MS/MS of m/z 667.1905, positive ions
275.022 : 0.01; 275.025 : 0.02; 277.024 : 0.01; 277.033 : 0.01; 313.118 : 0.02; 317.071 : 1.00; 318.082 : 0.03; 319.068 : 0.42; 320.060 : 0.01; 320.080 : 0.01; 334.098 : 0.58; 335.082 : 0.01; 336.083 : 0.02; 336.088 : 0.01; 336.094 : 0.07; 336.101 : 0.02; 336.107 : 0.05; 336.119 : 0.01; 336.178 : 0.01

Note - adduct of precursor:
[2M+H]+
What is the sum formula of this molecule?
C13H20ClN3O3S
Structure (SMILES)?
CC(C)N(C)S(=O)(=O)c1ccc(Cl)c(C(=O)NCCN)c1
Instrument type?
Bruker timsTOF Pro 2
Which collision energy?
40 eV
Collision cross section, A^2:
242.4
